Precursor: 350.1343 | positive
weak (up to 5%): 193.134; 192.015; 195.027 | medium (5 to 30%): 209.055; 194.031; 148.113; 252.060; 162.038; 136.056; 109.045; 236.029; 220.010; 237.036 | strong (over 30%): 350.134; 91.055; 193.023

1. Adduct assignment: [M+H]+
2. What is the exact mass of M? 349.1260
3. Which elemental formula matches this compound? C17H20FN3O2S
4. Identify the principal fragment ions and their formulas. 252.060 C11H11FN3OS+; 236.029 C10H7FN3OS+; 220.010 C10H5FN2OS+; 209.055 C10H10FN2S+; 194.031 C9H7FN2S+; 193.023 C9H6FN2S+; 192.015 C9H5FN2S+; 109.045 C7H6F+
5. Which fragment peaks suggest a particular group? 109.045 = fluorobenzyl
6. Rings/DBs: 9
7. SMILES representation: CSc1ncc(C(=O)NC2CCC(O)CC2)n1-c1ccc(F)cc1
8. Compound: 1-(4-fluorophenyl)-N-(4-hydroxycyclohexyl)-2-(methylsulfanyl)-1H-imidazole-5-carboxamide
9. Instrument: Bruker timsTOF Pro 2
10. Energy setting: stepped 20/40/60 eV
11. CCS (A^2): 185.9
